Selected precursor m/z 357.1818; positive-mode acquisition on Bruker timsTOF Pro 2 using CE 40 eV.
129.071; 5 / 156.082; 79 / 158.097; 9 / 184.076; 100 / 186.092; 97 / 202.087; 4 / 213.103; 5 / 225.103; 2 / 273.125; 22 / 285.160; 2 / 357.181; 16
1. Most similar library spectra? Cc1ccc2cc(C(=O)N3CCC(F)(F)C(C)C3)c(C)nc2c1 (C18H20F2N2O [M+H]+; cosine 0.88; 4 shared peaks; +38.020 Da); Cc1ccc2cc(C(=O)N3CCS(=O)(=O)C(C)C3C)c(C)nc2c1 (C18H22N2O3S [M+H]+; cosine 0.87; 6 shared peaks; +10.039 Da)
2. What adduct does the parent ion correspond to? [M+H]+
3. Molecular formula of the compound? C20H24N2O4
4. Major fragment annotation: 186.092 C12H12NO+, 184.076 C12H10NO+, 156.082 C11H10N+
5. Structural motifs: carboxylic acid, amide, benzene ring, pyridine
6. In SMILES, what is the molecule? Cc1ccc2nc(C)c(C(=O)N(CCC(=O)O)C3CCOCC3)cc2c1
7. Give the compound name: 3-[1-(2,6-dimethylquinolin-3-yl)-N-(oxan-4-yl)formamido]propanoic acid
